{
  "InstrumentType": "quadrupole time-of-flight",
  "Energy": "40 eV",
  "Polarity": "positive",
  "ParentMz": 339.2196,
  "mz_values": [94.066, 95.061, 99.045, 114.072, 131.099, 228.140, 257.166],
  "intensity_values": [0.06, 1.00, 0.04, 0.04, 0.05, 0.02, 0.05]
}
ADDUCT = [M+H]+
FORMULA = C17H27FN4O2
SMILES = CCOC1CC(C(=O)NCC2CC(F)CN2Cc2nccn2C)C1
